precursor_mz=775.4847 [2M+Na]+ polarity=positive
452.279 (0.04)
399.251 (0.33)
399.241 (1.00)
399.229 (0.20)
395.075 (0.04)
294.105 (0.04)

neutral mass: 376.2474
formula: C20H32N4O3
instrument: Bruker timsTOF Pro 2
collision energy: 20 eV
ccs: 282.1
